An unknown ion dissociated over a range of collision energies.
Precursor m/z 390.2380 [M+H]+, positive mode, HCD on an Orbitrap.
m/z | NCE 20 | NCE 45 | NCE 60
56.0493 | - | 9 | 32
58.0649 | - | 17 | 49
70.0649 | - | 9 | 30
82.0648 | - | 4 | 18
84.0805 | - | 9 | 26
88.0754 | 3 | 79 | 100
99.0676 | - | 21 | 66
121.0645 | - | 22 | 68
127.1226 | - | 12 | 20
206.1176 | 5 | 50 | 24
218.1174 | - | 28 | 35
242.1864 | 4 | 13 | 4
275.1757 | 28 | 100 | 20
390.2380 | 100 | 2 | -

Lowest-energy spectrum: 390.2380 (C21H32N3O4+) on top. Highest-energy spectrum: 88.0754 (C4H10NO+) on top.
{"fragments": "275.1757 C16H23N2O2+; 242.1864 C12H24N3O2+; 218.1174 C13H16NO2+; 206.1176 C12H16NO2+; 127.1226 C7H15N2+; 121.0645 C8H9O+; 99.0676 C5H9NO+; 88.0754 C4H10NO+", "formula": "C21H31N3O4", "name": "1-(2-METHOXYETHYL)-3-{4-[2-(3-METHYLPHENOXY)ACETYL]-1,4-DIAZEPAN-1-YL}PYRROLIDIN-2-ONE", "smiles": "COCCN1CCC(N2CCCN(C(=O)COc3cccc(C)c3)CC2)C1=O"}
